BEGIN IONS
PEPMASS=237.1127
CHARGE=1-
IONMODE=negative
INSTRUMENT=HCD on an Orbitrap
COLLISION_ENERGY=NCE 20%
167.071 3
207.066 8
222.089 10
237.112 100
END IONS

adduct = [M-H]-
formula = C13H18O4
rdbe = 5
class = Organic oxygen compounds > Organooxygen compounds > Carbonyl compounds
np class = Polyketides / Phloroglucinols / Acyl phloroglucinols
name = Deoxyphomalone
smiles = CCCC(=O)c1c(OC)cc(O)c(CC)c1O
